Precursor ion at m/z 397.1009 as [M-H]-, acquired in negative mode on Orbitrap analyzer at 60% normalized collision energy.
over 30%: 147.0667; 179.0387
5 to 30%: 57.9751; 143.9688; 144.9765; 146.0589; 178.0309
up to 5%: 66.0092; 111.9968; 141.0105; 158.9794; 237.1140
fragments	179.0387 C7H7N4S-, 178.0309 C7H6N4S-, 147.0667 C7H7N4-
formula	C17H18N8S2
rdbe	13
smiles	Cc1cc(C)n2nc(SCc3nnc(SCc4ccccc4)n3N)nc2n1
